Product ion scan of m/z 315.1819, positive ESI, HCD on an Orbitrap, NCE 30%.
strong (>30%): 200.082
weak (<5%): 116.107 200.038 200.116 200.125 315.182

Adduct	[M+H]+
Formula	C17H22N4O2
Groups	alcohol, urea, benzene ring, piperidine, imidazole
Smiles	C1C(CO)CCCN1C(=O)Nc1cccc(-c2nccn2C)c1
